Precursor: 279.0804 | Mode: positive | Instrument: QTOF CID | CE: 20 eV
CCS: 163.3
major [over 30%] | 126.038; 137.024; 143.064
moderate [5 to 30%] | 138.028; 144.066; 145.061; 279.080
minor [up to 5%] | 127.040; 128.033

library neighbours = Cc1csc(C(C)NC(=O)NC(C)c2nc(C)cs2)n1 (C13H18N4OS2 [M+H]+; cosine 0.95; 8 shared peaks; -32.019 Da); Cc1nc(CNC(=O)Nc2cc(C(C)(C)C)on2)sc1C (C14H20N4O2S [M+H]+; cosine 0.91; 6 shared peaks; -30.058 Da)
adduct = [M+H]+
neutral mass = 278.0725
formula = C13H14N2O3S
precursor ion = C13H15N2O3S+
fragments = 143.064 C6H11N2S+, 137.024 C7H5O3+, 126.038 C6H8NS+
smiles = CCc1cnc(CNC(=O)c2ccc(O)cc2O)s1
